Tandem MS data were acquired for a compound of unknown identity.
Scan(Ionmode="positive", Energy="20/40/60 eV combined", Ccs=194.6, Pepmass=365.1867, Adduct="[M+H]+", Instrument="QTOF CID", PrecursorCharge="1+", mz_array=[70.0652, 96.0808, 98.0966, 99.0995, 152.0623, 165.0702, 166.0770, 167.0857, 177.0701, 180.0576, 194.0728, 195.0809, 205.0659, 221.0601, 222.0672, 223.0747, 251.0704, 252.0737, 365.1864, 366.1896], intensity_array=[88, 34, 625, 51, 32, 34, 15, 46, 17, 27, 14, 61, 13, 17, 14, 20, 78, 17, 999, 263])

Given [M+H]+, one obtains M = 365.1867 - 1.0073 = 364.1794 Da.
Got 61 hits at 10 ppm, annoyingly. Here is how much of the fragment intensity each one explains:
C22H24N2O3 +2.0 ppm, 73%
C12H22F2N8O3 +3.1 ppm, 70%
C16H25N6O2P +4.8 ppm, 69%
C15H21FN8O2 +6.2 ppm, 69%
Result: C22H24N2O3 (+2.0 ppm, RDBE 12). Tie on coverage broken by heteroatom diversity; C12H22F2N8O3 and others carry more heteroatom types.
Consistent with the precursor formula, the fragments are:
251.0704 C16H11O3+, loss of C6H14N2
195.0809 C14H11O+, loss of C8H14N2O2
167.0857 C13H11+, loss of C9H14N2O3
165.0702 C13H9+, loss of C9H16N2O3
98.0966 C6H12N+, loss of C16H13NO3
96.0808 C6H10N+, loss of C16H15NO3
70.0652 C4H8N+, loss of C18H17NO3
Substructures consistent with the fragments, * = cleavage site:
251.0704 *C(=O)c1cc2cccc(-c3ccccc3OC)c2o1
195.0809 *c1cc2cccc(-c3ccccc3*)c2o1
98.0966 *C1CCN(C)CC1
96.0808 *C1CCN(C)CC1
Identification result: 7-(2-methoxyphenyl)-N-(1-methylpiperidin-4-yl)-1-benzofuran-2-carboxamide (C22H24N2O3) with SMILES COc1ccccc1-c1cccc2cc(C(=O)NC3CCN(C)CC3)oc12.
